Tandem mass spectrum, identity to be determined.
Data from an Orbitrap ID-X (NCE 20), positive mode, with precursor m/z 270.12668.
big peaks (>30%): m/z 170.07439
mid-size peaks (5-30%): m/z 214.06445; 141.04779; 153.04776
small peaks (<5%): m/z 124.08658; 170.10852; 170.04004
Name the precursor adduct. [M+H]+
Which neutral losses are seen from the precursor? C4H8 (butene) to 214.06445; C5H8O2 (C5H8O2 (Boc group as isobutene + CO2)) to 170.07439
So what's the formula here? C12H19N3O2S
What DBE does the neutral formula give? 5
Annotated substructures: aniline nitrogen; carbamate; pyrrolidine; thiazole
Can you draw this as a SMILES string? CC(C)(C)OC(=O)N1CCCC1c1csc(N)n1
